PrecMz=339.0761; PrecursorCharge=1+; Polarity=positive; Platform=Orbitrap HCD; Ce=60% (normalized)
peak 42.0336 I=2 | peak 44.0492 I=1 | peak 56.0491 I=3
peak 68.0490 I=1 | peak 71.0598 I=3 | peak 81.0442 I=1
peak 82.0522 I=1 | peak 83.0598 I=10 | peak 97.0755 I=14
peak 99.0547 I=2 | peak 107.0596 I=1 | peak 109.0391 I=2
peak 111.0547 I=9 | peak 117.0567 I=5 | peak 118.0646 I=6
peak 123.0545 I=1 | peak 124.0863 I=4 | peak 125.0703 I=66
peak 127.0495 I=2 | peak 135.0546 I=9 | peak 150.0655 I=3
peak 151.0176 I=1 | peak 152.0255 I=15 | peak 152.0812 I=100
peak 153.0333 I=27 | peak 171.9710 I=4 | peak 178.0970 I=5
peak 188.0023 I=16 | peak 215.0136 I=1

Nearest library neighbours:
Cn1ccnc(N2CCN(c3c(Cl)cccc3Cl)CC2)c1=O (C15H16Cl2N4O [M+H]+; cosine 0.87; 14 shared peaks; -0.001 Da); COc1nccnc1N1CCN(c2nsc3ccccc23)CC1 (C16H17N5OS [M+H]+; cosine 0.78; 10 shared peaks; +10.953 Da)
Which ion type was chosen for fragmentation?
[M+H]+
Candidate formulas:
C11H8F2N8O3 (+0.2 ppm), C11H16FN2O7P (+2.7 ppm), C15H16Cl2N4O (-3.8 ppm), C8H15ClF4N6S (-4.5 ppm); 60 CHNOPSFCl formulas within 5 ppm
Determine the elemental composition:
C15H16Cl2N4O
What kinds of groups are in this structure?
aniline nitrogen; benzene ring; piperazine; aryl chloride
2D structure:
Cn1ccnc(N2CCN(c3cccc(Cl)c3Cl)CC2)c1=O
